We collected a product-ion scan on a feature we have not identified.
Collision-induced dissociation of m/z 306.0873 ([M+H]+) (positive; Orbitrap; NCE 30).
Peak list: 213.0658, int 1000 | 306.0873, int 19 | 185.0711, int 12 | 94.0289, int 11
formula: C17H11N3O3
groups: benzene ring; furan; pyrimidine
smiles: O=c1c2ccccc2nc(-c2ccco2)n1N=Cc1ccco1
name: 2-(2-furyl)-3-[(2-furylmethylene)amino]-4(3H)-quinazolinone
